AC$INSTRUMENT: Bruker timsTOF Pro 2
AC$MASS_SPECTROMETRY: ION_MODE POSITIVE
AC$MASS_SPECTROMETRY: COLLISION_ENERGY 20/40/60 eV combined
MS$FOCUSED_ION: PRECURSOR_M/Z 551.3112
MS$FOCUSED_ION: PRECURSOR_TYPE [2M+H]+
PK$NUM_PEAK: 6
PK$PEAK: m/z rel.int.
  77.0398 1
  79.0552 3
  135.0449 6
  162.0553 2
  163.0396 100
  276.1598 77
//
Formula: C16H21NO3
Groups: carboxylic acid; amide; benzene ring
Smiles: c1ccc(C(=O)NC2(CC(C)C)CC2)cc1CC(=O)O
